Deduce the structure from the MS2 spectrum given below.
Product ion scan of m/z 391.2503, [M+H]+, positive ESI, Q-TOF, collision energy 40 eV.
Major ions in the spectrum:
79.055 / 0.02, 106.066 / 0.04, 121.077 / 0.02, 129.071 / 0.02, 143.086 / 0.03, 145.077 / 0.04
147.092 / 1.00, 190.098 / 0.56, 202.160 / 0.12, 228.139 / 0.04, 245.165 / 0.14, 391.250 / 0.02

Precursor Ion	C24H31N4O+
Fragments	245.165 C15H21N2O+; 228.139 C15H18NO+; 202.160 C14H20N+; 190.098 C10H12N3O+; 147.092 C9H11N2+; 145.077 C9H9N2+; 106.066 C7H8N+
Formula	C24H30N4O
Rdbe	12
Groups	urea, benzene ring, piperidine, pyrimidine
Smiles	Cc1ncc2c(n1)CCCC2NC(=O)N1CCC2(CCc3ccccc3C2)CC1
